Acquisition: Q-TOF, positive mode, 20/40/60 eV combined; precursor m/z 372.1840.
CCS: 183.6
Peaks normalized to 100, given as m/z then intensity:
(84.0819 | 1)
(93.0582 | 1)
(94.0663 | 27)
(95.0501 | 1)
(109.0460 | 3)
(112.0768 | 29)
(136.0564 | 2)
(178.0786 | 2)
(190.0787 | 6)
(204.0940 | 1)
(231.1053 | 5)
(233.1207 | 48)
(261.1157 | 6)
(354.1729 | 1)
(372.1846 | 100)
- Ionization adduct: [M+H]+
- Empirical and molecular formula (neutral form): C19H22FN5O2
- Substructures: amide; secondary amine; benzene ring; pyrrolidine; aryl fluoride
- Output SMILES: O=C(C1CC2OCCC2N1)N1CCn2c(Cc3cccc(F)c3)nnc2C1
